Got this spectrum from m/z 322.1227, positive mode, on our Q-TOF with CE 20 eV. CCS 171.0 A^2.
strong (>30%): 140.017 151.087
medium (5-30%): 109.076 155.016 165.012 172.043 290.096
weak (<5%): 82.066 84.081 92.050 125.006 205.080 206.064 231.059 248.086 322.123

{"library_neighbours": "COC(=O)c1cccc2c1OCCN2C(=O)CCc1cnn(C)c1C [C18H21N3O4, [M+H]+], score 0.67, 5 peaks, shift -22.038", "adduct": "[M+H]+", "formula": "C15H19N3O3S", "neutral_losses": "CH4O (methanol) to 290.096", "smiles": "COCc1ccsc1C(=O)NC(C)(c1noc(C)n1)C1CC1"}
